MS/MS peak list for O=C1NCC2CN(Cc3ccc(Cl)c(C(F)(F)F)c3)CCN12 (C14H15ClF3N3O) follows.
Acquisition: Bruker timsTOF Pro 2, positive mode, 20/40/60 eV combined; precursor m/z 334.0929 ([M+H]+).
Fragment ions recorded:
138.0278:4 / 140.0822:6 / 143.0062:12 / 157.0265:2 / 158.0343:16 / 193.0031:100 / 334.0934:40
CCS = 176.4
